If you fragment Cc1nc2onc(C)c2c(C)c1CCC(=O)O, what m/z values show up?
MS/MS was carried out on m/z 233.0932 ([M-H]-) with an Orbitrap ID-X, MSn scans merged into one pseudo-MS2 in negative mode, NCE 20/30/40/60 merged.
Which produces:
```text
41.9983	15,
146.0608	7,
148.0764	8,
159.0560	52,
160.0639	45,
161.0716	7,
172.0764	7,
173.0716	100,
174.0794	9,
189.1027	60,
215.0820	28,
233.0925	17
```
